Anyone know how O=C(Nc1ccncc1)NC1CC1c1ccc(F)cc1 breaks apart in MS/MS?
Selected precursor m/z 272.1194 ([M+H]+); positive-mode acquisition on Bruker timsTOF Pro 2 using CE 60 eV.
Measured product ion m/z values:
121.0401 27 C6H5N2O+
115.0546 2 C9H7+
109.0452 2 C7H6F+
95.0608 100 C5H7N2+
93.0453 5
78.0343 25 C5H4N+
68.0500 3 C4H6N+
